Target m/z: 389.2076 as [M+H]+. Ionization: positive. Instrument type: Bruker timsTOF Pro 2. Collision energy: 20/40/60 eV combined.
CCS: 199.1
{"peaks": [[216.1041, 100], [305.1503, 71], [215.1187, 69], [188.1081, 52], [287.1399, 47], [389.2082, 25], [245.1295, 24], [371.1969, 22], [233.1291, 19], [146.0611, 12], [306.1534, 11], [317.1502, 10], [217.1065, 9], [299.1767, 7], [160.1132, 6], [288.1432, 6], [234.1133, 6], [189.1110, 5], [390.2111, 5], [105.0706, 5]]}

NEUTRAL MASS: 388.1998
FRAGMENTS: 305.1503 C16H21N2O4+; 287.1399 C16H19N2O3+; 216.1041 C13H14NO2+; 215.1187 C13H15N2O+; 188.1081 C12H14NO+
FORMULA: C21H28N2O5
RDBE: 9
GROUPS: carboxylic acid, amide, lactam, benzene ring
SMILES: Cc1ccc(N2CCC(C(=O)N(CCC(=O)O)C3CCOCC3)C2=O)cc1C
